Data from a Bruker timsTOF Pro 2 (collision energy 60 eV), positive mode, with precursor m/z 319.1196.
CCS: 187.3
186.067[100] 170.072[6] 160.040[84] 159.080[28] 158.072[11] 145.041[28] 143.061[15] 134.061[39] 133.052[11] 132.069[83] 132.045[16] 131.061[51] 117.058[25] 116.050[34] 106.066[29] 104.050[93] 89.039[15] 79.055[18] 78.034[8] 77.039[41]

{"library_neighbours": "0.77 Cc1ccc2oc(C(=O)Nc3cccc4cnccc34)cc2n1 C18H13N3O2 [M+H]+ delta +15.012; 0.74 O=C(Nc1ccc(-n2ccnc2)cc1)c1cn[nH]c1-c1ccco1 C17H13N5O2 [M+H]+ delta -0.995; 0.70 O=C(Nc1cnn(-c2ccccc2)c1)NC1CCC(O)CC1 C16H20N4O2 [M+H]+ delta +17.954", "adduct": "[M+H]+", "candidate_formulas": "C18H14N4O2 (+2.0 ppm), C10H15F5N4O2 (+2.5 ppm), C13H22F4S2 (+7.6 ppm); 59 CHNOPSFCl formulas within 10 ppm", "formula": "C18H14N4O2", "precursor_ion": "C18H15N4O2+", "fragments": "186.067 C10H8N3O+, 160.040 C9H6NO2+, 104.050 C7H6N+", "groups": "amide, benzene ring, pyridine, furan, imidazole", "smiles": "Cc1ccc2oc(C(=O)Nc3cccc(-n4ccnc4)c3)cc2n1"}
